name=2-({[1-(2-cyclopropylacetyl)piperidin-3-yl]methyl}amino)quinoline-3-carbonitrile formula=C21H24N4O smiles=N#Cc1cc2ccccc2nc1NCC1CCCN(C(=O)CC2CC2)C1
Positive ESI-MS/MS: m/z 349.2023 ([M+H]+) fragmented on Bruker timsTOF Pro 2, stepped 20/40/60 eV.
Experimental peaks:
high (over 30%) | 182.072 [C11H8N3+], 293.140 [C17H17N4O+], 349.203 [C21H25N4O+]
mid (5 to 30%) | 98.097 [C6H12N+], 153.046 [C10H5N2+], 155.061 [C10H7N2+], 170.072 [C10H8N3+], 267.161 [C16H19N4+]
CCS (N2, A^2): 186.1
